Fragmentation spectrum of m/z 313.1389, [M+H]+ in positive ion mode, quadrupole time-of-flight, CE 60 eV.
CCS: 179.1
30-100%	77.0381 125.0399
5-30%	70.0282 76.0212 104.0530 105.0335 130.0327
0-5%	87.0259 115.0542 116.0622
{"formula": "C15H21FN2O2S", "groups": "urea; thioether; benzene ring; aryl fluoride", "name": "N-{[3-fluoro-4-(propan-2-yloxy)phenyl]methyl}thiomorpholine-4-carboxamide", "smiles": "CC(C)Oc1ccc(CNC(=O)N2CCSCC2)cc1F"}
